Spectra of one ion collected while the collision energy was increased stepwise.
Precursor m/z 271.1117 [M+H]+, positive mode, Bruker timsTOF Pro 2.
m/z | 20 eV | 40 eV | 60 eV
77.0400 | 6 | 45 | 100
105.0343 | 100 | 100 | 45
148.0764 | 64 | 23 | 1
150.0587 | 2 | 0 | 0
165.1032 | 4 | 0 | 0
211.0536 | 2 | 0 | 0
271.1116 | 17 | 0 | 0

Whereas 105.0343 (C7H5O+) is the most intense fragment under gentle conditions, 77.0400 (C6H5+) prevails under harsh ones.
- Assigned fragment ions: 148.0764 C9H10NO+; 105.0343 C7H5O+; 77.0400 C6H5+
- Proposed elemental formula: C12H18N2O3S
- Can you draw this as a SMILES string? CC(C)S(=O)(=O)NCCNC(=O)c1ccccc1
